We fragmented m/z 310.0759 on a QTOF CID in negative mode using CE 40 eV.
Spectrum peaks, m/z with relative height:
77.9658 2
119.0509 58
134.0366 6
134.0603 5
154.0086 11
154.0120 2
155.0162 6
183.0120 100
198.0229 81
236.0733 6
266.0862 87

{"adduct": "[M-H]-", "neutral_losses": "CO2 (carbon dioxide) to 266.0862", "formula": "C14H17NO5S", "smiles": "O=C(O)C1CCCN(S(=O)(=O)c2cccc3c2OCC3)C1"}
